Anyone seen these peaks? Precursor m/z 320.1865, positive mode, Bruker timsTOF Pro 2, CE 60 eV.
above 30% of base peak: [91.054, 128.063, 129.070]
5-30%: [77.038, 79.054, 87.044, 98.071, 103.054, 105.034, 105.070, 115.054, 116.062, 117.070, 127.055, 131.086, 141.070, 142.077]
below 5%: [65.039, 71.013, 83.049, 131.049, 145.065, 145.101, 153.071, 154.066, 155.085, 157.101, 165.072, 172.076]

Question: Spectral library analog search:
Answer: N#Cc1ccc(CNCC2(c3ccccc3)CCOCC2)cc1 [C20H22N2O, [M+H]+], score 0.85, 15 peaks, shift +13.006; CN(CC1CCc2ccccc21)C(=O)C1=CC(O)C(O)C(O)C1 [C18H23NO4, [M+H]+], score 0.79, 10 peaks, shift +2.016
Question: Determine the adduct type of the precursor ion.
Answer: [M+H]+
Question: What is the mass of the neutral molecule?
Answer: 319.1784
Question: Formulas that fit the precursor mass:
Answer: C11H25N7O2S (+0.6 ppm), C18H25NO4 (+2.7 ppm), C13H25F4NO3 (+6.8 ppm), C15H29NO4S (-7.9 ppm); 19 CHNOPSFCl formulas within 10 ppm
Question: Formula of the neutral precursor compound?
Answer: C18H25NO4
Question: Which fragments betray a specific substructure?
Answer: 77.038 = phenyl
Question: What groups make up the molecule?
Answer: amide; benzene ring
Question: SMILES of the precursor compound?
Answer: O=C(CC1OCCCO1)NCC1(c2ccccc2)CCOCC1
